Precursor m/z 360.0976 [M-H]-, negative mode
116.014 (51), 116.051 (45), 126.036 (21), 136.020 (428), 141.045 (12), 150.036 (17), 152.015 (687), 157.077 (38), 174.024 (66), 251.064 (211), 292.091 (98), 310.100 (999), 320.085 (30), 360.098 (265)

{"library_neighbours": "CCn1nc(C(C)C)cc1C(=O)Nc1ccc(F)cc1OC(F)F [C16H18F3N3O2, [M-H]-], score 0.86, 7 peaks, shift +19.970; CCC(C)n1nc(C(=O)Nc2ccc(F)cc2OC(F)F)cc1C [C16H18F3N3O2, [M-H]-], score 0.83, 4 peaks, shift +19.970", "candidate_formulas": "C13H20FN5O2S2 (+1.7 ppm), C18H14F3N3O2 (+2.9 ppm), C9H18ClF2N7O4 (-7.8 ppm), C11H22Cl2FN5O3 (-9.7 ppm); 100 CHNOPSFCl formulas within 10 ppm", "formula": "C18H14F3N3O2", "fragments": "310.100 C17H13FN3O2-; 251.064 C12H9F2N2O2-; 152.015 C7H3FNO2-; 136.020 C7H3FNO-; 116.014 C7H2NO-", "smiles": "Cc1nn(-c2ccccc2)cc1C(=O)Nc1ccc(F)cc1OC(F)F", "instrument": "Bruker timsTOF Pro 2", "collision_energy": "20/40/60 eV combined", "ccs": "181.6"}
